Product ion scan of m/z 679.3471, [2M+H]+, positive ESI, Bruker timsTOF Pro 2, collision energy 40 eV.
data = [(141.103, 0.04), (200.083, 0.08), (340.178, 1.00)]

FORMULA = C18H21N5O2
FRAGMENTS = 340.178 C18H22N5O2+, 200.083 C11H10N3O+, 141.103 C7H13N2O+
GROUPS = lactam, urea, benzene ring, pyrrolidine, pyrazole
NAME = N-(1-methyl-5-phenyl-1H-pyrazol-4-yl)-8-oxo-2,7-diazaspiro[4.4]nonane-2-carboxamide
SMILES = c1nn(C)c(-c2ccccc2)c1NC(=O)N1CCC2(CNC(=O)C2)C1
